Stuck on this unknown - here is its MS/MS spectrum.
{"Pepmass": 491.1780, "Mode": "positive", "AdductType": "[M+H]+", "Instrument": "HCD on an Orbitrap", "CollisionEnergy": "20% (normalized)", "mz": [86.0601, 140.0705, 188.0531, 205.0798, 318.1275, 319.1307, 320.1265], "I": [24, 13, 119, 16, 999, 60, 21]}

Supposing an [M+H]+ ion, M works out to 491.1780 - 1.0073 = 490.1707 Da.
We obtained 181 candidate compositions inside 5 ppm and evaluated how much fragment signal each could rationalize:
C20H26ClF3N6O3 0.0 ppm, 100%
C15H26N10O7S +0.1 ppm, 100%
C23H30N4O4S2 -0.3 ppm, 100%
C17H29F3N4O7S -0.4 ppm, 100%
C15H26N10O7S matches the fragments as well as C23H30N4O4S2; still, the formula is C23H30N4O4S2 (-0.3 ppm, RDBE 11).
Interpretation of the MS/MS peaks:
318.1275 C16H20N3O2S+, loss of C7H11NO2S
188.0531 C11H10NS+, loss of C12H21N3O4S
Verdict: CC(=O)NC(C(=O)N1CC(O)CC1C(=O)NCc1ccc(-c2scnc2C)cc1)C(C)(C)S (formula C23H30N4O4S2).
